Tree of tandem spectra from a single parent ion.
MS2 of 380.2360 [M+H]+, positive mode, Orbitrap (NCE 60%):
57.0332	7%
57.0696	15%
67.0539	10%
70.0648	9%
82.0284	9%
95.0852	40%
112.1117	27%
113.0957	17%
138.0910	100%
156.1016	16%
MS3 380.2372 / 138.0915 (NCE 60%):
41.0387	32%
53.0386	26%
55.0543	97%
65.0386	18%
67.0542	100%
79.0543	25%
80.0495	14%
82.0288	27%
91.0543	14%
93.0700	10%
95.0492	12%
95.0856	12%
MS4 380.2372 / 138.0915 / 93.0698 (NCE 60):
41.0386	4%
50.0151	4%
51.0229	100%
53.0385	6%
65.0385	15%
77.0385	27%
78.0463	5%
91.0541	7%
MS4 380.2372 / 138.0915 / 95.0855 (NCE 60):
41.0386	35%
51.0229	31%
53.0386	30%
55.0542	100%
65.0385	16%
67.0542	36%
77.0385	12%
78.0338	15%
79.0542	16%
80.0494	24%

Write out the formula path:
C20H34N3O2S+, minus C12H22N2OS gives C8H12NO+, minus CH3NO gives C7H9+
C20H34N3O2S+, minus C12H22N2OS gives C8H12NO+, minus CHNO gives C7H11+
Q: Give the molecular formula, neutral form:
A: C20H33N3O2S
Q: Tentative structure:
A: C1CC(C)CCN1C(CNC(=O)N1CCC(O)C(C)(C)C1)c1cccs1
